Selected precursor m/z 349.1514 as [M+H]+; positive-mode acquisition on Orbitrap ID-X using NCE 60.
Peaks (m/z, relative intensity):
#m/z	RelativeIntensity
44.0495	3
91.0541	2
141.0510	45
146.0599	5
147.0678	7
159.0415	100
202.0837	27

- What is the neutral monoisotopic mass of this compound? 348.1449
- Which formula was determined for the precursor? C19H20F3N2O+
- Annotate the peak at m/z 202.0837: C10H11F3N+
- List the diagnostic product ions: 91.0541 = benzyl/tropylium
- Formula: C19H19F3N2O
- Total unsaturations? 10
- Can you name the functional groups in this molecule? tertiary amine; benzene ring; pyridine; piperidine; trifluoromethyl
- Which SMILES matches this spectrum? O=c1cccc2n1CC1CC2CN(Cc2cccc(C(F)(F)F)c2)C1
